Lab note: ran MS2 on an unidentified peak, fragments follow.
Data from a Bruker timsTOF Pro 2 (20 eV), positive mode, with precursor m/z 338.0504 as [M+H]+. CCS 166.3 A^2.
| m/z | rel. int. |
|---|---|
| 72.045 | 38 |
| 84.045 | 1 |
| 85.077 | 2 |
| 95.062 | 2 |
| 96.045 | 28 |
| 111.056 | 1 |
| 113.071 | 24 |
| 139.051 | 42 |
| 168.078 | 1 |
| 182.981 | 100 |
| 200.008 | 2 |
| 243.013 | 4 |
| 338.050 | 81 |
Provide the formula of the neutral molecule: C14H16BrN3O2. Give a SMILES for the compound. Cc1cc(CNC(=O)NCc2cccc(C)c2Br)on1. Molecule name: 1-[(2-bromo-3-methylphenyl)methyl]-3-[(3-methyl-1,2-oxazol-5-yl)methyl]urea.
